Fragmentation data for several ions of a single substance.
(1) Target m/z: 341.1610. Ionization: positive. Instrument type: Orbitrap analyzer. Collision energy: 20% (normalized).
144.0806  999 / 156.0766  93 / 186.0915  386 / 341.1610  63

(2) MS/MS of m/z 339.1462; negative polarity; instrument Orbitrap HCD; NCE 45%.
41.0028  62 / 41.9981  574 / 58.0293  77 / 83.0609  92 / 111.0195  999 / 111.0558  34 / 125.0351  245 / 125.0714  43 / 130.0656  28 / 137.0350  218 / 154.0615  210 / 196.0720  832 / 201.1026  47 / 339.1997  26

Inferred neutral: 340.1537 from 341.1610 as [M+H]+; 340.1535 from 339.1462 as [M-H]-
Q: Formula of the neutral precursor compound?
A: C18H20N4O3
Q: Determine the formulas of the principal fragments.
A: from the [M+H]+ precursor, 186.0915 C12H12NO+, 156.0766 C6H10N3O2+, 144.0806 C10H10N+
Q: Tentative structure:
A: Cc1ccc2[nH]cc(CCC(=O)N3CCN4C(=O)NC(=O)C4C3)c2c1
